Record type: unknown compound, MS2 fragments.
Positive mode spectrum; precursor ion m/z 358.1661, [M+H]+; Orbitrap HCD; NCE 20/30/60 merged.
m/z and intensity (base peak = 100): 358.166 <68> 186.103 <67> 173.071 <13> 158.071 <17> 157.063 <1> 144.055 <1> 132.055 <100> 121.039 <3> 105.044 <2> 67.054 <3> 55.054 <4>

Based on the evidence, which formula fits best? C21H19N5O
Predicted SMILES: N#Cc1ccnc(N2CCC(n3nc(-c4ccccc4)ccc3=O)CC2)c1
